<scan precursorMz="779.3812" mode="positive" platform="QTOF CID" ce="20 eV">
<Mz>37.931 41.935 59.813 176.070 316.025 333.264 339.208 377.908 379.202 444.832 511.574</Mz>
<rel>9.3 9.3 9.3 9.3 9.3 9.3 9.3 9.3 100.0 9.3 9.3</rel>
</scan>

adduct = [2M+Na]+
formula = C23H26N2O3
groups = amide, lactam, benzene ring, piperidine
smiles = Cc1ccc(OC2CCN(C(=O)CN3C(=O)CCc4ccccc43)CC2)cc1
